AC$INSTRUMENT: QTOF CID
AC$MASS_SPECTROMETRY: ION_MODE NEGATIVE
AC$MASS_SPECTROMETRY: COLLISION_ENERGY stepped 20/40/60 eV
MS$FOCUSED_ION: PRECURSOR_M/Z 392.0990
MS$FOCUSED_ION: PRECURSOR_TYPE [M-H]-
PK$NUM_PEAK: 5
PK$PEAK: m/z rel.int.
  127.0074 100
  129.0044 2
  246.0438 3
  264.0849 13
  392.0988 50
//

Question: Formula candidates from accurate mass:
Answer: C19H18ClF2N3O2 (+1.8 ppm), C12H20F5N5S2 (-4.5 ppm), C11H16FN7O8 (+4.7 ppm); 148 CHNOPSFCl formulas within 10 ppm
Question: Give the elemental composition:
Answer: C19H18ClF2N3O2
Question: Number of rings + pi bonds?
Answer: 11
Question: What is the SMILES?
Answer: O=C(Nc1ccc(Cl)cn1)c1ccccc1NC(=O)C1CCC(F)(F)CC1
